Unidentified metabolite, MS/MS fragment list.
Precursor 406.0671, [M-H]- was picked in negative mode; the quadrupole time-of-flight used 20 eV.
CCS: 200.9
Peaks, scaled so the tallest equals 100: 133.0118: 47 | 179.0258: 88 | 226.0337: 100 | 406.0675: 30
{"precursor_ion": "C21H13FN3O3S-", "fragments": "226.0337 C13H8NOS-; 179.0258 C8H4FN2O2-", "formula": "C21H14FN3O3S", "groups": "amide, benzene ring, furan, thiazole, aryl fluoride", "smiles": "NC(=O)c1cc(NC(=O)c2sc(-c3ccco3)nc2-c2ccccc2)ccc1F"}
